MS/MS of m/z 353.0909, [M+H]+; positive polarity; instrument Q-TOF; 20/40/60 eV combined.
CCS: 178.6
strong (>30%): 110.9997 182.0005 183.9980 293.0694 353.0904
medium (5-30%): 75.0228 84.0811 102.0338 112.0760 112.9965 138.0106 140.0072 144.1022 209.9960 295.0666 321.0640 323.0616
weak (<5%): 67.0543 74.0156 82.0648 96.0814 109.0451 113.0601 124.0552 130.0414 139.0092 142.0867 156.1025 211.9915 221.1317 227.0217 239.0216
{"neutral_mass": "352.0826", "precursor_ion": "C16H18ClN2O5+", "fragments": "293.0694 C14H14ClN2O3+, 182.0005 C8H5ClNO2+, 138.0106 C7H5ClN+", "diagnostic_ions": "84.0811 = tetrahydropyridinium (piperidine type)", "formula": "C16H17ClN2O5", "rdbe": "9", "groups": "ester, amide, methoxy, benzene ring, piperidine, aryl chloride", "smiles": "COC(=O)C1CCN(C(=O)Cn2c(=O)oc3cc(Cl)ccc32)CC1"}
